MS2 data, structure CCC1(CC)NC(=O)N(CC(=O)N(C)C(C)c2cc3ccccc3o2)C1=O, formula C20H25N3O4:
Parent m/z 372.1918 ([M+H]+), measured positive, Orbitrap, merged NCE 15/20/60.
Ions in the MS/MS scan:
Major (over 30%) at m/z 117.070 / 145.064.
Moderate (5 to 30%) at m/z 115.054 / 228.134.
Minor (up to 5%) at m/z 91.054 / 141.102.
